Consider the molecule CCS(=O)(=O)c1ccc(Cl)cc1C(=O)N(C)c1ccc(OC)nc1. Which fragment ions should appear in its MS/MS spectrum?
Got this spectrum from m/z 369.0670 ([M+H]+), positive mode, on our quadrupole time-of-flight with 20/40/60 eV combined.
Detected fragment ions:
202.957:100 <C7H4ClO3S+> | 230.988:70 <C9H8ClO3S+> | 369.068:31 <C16H18ClN2O4S+> | 130.973:11 <C5H4ClS+> | 137.072:11 <C7H9N2O+> | 137.988:9 | 185.955:5 <C7H3ClO2S+> | 138.994:5 <C7H4ClO+> | 124.064:4 <C6H8N2O+>
